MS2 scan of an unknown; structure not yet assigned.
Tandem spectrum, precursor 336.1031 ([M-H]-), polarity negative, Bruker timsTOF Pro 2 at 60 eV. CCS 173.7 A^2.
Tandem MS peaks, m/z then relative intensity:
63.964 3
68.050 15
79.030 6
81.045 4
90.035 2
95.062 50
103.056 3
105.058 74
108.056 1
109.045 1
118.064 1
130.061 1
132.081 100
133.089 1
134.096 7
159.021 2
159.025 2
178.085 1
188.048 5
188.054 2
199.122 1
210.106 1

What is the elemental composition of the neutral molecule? C15H19N3O4S. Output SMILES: Cc1cnn(C)c1S(=O)(=O)N(C)c1cccc(CCC(=O)O)c1. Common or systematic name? 3-[3-(N-methyl-1,4-dimethyl-1H-pyrazole-5-sulfonamido)phenyl]propanoic acid.
